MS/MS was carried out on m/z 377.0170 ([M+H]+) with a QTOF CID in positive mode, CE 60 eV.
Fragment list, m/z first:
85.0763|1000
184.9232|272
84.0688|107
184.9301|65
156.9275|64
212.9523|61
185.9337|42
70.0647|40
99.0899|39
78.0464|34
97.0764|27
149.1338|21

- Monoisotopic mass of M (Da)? 376.0092
- Precursor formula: C13H18BrN2O4S+
- Main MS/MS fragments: 184.9232 C6H2BrO2+; 156.9275 C5H2BrO+; 85.0763 C4H9N2+; 84.0688 C4H8N2+; 70.0647 C4H8N+
- Can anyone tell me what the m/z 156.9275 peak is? C5H2BrO+
- From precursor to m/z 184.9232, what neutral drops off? C7H16N2O2S
- What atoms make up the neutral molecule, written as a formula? C13H17BrN2O4S
- Double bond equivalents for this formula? 6
- Structural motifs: secondary amine; sulfonamide; benzene ring; piperazine; aryl bromide
- Propose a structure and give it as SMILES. CC1CN(S(=O)(=O)c2cc3c(cc2Br)OCCO3)CCN1
